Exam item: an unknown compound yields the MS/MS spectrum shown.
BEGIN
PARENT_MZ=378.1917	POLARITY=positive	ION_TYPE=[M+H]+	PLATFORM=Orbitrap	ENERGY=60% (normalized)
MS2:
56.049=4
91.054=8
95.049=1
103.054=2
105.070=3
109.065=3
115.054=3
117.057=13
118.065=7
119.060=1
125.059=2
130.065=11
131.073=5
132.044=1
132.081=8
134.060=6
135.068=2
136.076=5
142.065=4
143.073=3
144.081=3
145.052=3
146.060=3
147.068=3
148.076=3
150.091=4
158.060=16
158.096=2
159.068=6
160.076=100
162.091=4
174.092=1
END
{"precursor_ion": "C21H24N5O2+", "formula": "C21H23N5O2", "smiles": "N1(c2cccc(OC)c2)CCN(C(=O)c2cn(-c3ccc(C)cc3)nn2)CC1"}
